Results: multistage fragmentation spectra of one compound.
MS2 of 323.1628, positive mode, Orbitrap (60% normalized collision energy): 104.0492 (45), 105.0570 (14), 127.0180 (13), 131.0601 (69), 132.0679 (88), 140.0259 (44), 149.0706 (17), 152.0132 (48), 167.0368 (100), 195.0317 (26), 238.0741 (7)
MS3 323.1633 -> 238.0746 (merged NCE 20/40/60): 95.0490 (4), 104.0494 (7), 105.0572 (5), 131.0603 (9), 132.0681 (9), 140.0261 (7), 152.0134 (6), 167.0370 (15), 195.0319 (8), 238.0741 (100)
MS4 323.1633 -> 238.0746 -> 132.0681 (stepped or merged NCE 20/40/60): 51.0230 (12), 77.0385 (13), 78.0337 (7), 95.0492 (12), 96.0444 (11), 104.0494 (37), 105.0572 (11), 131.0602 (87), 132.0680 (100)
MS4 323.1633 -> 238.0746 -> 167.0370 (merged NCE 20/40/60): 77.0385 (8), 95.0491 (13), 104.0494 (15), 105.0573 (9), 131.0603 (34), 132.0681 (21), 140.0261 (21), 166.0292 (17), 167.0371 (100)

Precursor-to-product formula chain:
C16H24ClN4O+ -(C5H11N)-> C11H13ClN3O+ -(C3H5ClNO)-> C8H8N2+
C16H24ClN4O+ -(C5H11N)-> C11H13ClN3O+ -(C3H5NO)-> C8H8ClN2+
{"adduct": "[M+H]+", "formula": "C16H23ClN4O", "smiles": "CC(C)N1CCN(C(=O)c2cc(NC3CC3)ncc2Cl)CC1"}
